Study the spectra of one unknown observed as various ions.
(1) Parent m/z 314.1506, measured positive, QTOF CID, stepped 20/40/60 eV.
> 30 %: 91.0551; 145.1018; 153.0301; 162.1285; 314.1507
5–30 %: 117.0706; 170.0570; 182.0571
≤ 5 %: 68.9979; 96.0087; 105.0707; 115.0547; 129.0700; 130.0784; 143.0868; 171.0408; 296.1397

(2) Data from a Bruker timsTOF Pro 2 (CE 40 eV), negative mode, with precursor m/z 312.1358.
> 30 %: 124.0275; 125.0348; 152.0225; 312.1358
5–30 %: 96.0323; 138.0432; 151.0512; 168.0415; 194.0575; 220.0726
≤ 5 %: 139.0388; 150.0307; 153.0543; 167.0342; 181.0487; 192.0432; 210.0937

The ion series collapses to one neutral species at 313.1433 from 314.1506 as [M+H]+; 313.1431 from 312.1358 as [M-H]-.
Q: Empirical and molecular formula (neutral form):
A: C17H19N3O3
Q: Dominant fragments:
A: from the [M-H]- precursor, 220.0726 C10H10N3O3-; 152.0225 C6H4N2O3-; 125.0348 C5H5N2O2-; 124.0275 C5H4N2O2-; 96.0323 C4H4N2O-
Q: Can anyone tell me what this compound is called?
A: 5-(2-benzylpyrrolidine-1-carbonyl)-3-methyl-1,2,3,4-tetrahydropyrimidine-2,4-dione
Q: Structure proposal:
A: Cn1c(=O)[nH]cc(C(=O)N2CCCC2Cc2ccccc2)c1=O
